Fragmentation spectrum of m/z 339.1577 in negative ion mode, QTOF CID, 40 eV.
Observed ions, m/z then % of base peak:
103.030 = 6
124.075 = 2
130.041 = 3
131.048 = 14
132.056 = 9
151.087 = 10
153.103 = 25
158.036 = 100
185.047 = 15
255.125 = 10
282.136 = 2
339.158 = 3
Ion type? [M-H]-. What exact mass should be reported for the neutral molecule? 340.1648. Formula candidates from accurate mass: C17H20N6O2 (+0.6 ppm), C14H26F2N2O3S (+5.2 ppm), C17H22F6 (+7.1 ppm), C17H25FN2O2S (+8.5 ppm); 45 CHNOPSFCl formulas within 10 ppm. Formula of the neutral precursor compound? C17H20N6O2. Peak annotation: 255.125 C14H15N4O-, 185.047 C9H5N4O-, 153.103 C8H13N2O-, 151.087 C8H11N2O-, 132.056 C7H6N3-. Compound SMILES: CN1CC2C(CCCN2C(=O)Nc2cnn(-c3ccncc3)c2)C1=O.
